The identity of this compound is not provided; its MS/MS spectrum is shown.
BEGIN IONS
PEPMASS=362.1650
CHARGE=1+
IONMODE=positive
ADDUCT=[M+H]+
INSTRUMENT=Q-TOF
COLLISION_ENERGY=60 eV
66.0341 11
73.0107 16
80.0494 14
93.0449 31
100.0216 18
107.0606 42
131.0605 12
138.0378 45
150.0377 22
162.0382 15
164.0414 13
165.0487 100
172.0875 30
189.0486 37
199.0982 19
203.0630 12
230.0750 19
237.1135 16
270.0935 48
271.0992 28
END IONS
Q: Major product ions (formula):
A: 189.0486 C10H9N2S+, 165.0487 C8H9N2S+, 138.0378 C7H8NS+, 107.0606 C6H7N2+, 93.0449 C5H5N2+
Q: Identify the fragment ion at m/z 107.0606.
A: C6H7N2+
Q: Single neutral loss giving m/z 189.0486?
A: C7H15N3O2
Q: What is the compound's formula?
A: C17H23N5O2S
Q: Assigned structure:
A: COCc1nc(C)cc(N2CCC(NC(C)=O)(c3nc(C)cs3)C2)n1
